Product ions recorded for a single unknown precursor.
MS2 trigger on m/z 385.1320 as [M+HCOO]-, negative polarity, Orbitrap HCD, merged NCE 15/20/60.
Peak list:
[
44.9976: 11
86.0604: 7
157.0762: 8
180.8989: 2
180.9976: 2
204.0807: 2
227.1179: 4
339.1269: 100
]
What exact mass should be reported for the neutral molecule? 340.1342
Precursor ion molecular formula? C21H22ClN2O3-
Can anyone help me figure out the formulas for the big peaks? 339.1269 C20H20ClN2O-, 227.1179 C14H15N2O-, 86.0604 C4H8NO-
Suggest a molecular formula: C20H21ClN2O
Note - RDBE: 11
What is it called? N-[2-(2-chlorophenyl)-2-(1H-indol-3-yl)ethyl]-2-methylpropanamide
Predicted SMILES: CC(C)C(=O)NCC(c1ccccc1Cl)c1c[nH]c2ccccc12
